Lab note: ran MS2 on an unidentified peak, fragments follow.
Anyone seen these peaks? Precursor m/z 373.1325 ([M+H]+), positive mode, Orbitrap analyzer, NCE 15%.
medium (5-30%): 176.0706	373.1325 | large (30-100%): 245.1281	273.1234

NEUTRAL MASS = 372.1256
PRECURSOR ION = C18H21N4O3S+
FRAGMENTS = 273.1234 C15H17N2O3+; 245.1281 C14H17N2O2+; 176.0706 C10H10NO2+
FORMULA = C18H20N4O3S
RDBE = 11
GROUPS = amide; benzene ring; pyrrolidine; thiazole
SMILES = N(C(=O)C1CCCN1C(=O)c1ccc(CNC(C)=O)cc1)c1nccs1
